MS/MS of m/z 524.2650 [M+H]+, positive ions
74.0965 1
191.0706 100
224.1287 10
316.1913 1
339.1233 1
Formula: C30H37NO7
Precursor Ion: C30H38NO7+
Groups: amide, ketone, methoxy, benzene ring
Smiles: CCN(CC)C(=O)CC(C)(C(=O)C=Cc1ccc(OC)c(OC)c1)C(=O)C=Cc1ccc(OC)c(OC)c1
Name: TML-6
Instrument: Orbitrap ID-X
Collision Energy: 20% (normalized)
